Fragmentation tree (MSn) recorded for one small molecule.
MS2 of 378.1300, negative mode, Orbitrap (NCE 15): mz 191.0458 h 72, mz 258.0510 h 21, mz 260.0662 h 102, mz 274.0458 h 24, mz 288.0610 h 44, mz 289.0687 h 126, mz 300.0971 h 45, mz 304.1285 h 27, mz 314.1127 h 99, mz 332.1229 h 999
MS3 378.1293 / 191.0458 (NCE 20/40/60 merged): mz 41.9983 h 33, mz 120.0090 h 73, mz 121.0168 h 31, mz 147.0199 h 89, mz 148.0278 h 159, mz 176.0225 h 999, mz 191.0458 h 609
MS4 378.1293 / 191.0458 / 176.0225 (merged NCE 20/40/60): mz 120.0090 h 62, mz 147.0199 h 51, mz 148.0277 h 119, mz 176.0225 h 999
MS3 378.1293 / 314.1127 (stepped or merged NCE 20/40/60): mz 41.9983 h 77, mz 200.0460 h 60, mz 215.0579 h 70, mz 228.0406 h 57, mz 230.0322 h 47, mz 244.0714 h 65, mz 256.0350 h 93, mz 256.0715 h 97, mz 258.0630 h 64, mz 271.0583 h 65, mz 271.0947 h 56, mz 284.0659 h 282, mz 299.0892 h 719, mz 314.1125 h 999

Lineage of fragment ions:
C17H20N3O7-, minus C8H13NO4 gives C9H7N2O3-, minus CH3 gives C8H4N2O3-
C17H20N3O7-, minus CH4O3 gives C16H16N3O4-
Q: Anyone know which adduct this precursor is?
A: [M+HCOO]-
Q: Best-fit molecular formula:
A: C16H19N3O5
Q: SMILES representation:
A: C1(OC)=Cc2c(nc3n(c2=O)C(C)C(=O)NC3(O)C(C)C)OC=C1
